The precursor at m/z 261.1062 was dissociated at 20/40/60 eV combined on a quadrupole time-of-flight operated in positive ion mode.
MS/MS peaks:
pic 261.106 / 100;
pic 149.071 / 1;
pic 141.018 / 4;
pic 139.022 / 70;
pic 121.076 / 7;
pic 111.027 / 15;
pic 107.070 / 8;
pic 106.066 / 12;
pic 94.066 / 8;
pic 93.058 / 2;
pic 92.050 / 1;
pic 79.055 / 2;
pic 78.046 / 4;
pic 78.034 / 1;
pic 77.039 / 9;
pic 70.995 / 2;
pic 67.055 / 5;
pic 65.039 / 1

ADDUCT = [M+H]+
NEUTRAL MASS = 260.0983
PRECURSOR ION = C14H17N2OS+
FRAGMENTS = 139.022 C7H7OS+; 111.027 C6H7S+; 106.066 C7H8N+
FORMULA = C14H16N2OS
RDBE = 8
GROUPS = amide, pyridine, thiophene
SMILES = c1nccc(CNC(=O)c2cc(C)sc2C)c1C
